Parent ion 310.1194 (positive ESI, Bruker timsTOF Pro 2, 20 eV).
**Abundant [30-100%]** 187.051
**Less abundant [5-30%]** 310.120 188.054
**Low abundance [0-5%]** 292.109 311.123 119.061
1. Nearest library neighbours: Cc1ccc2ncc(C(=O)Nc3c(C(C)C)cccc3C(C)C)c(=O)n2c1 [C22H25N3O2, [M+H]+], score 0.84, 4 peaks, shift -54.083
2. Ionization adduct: [M+H]+
3. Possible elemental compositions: C10H20F4NO3P (+1.4 ppm), C17H15N3O3 (+2.5 ppm), C14H19N3O3S (-8.4 ppm); 40 CHNOPSFCl formulas within 10 ppm
4. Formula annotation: C17H15N3O3
5. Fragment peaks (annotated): 292.109 C17H14N3O2+; 187.051 C10H7N2O2+
6. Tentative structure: COc1ccc(NC(=O)c2cnc3c(C)cccn3c2=O)cc1
